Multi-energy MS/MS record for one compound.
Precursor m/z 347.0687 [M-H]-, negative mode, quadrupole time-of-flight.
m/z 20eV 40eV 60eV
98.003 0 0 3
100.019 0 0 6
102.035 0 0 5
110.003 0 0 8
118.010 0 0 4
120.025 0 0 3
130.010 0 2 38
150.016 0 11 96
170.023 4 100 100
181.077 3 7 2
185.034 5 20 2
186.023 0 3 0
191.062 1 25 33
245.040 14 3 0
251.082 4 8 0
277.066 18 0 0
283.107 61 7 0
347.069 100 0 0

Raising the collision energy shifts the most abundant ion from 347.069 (C14H14F3N2O3S-) to 170.023 (C8H3F3N-).
Q: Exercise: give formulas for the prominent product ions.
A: 277.066 C13H13N2O3S-; 170.023 C8H3F3N-; 150.016 C8H2F2N-; 130.010 C8HFN-
Q: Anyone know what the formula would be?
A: C14H15F3N2O3S
Q: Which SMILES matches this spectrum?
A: C1(OC)CCC(NS(=O)(=O)c2ccc(C(F)(F)F)c(C#N)c2)C1
